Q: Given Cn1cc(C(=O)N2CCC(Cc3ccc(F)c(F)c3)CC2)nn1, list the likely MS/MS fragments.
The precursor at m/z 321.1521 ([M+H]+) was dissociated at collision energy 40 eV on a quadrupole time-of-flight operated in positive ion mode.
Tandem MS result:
68.0507 = 5%
70.0662 = 5%
82.0299 = 5%
82.0662 = 15%
84.0455 = 100%
108.0816 = 3%
123.0927 = 3%
127.0362 = 43%
149.1086 = 5%
153.0517 = 6%
165.0515 = 9%
167.0673 = 7%
168.0628 = 5%
181.0832 = 5%
182.0782 = 4%
210.1098 = 34%
